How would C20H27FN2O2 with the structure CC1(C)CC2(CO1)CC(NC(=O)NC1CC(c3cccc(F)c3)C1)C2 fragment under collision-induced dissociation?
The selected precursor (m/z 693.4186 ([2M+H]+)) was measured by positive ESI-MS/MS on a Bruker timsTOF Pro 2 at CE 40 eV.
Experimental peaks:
strong (>30%): 347.2124 [C20H28FN2O2+]
medium (5-30%): 156.1389 [C9H18NO+]
weak (<5%): 93.0701 [C7H9+] 121.1014 [C9H13+]
Collision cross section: 285.7
